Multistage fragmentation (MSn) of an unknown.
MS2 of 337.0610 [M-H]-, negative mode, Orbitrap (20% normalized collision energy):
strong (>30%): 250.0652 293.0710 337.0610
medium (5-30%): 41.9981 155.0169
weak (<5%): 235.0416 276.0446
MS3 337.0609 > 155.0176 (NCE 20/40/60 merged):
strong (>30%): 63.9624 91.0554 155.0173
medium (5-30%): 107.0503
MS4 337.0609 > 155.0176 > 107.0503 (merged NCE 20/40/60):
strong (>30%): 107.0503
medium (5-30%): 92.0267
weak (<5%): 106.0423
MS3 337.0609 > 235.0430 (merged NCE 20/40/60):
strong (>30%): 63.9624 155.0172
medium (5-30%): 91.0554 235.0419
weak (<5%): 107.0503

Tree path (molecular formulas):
C13H13N4O5S- -(C6H6N4O3)-> C7H7O2S- -(OS)-> C7H7O-
Q: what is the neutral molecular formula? C13H14N4O5S. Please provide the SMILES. Cc1cc(S(=O)(=O)Nc2cnn(CC(N)=O)c2)ccc1C(=O)O.
